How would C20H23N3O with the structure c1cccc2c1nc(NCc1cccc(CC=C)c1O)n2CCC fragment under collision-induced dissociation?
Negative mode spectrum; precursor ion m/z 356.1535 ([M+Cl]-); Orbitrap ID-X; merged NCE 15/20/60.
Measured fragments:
strong (>30%): 132.0563 174.1033 320.1750
weak (<5%): 131.0486
